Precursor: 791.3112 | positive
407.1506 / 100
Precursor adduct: [2M+Na]+
Identify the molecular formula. C20H24N4O2S
Determine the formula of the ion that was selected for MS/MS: C40H48N8NaO4S2+
Instrument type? Bruker timsTOF Pro 2
Which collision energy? stepped 20/40/60 eV
CCS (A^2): 276.4
